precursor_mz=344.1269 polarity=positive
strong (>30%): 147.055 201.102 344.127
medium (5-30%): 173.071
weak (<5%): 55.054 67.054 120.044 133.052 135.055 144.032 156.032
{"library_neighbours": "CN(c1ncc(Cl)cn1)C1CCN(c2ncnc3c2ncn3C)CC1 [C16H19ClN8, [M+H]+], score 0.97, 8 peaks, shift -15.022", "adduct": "[M+H]+", "candidate_formulas": "C17H18ClN5O (-1.1 ppm), C11H19F2N3O7 (+1.5 ppm), C13H19FN5O3P (-3.9 ppm); 34 CHNOPSFCl formulas within 5 ppm", "formula": "C17H18ClN5O", "fragments": "201.102 C12H13N2O+, 173.071 C10H9N2O+, 147.055 C8H7N2O+", "smiles": "CN(c1ncc(Cl)cn1)C1CCN(c2nc3ccccc3o2)CC1", "instrument": "Orbitrap ID-X", "collision_energy": "merged NCE 20/30/60"}
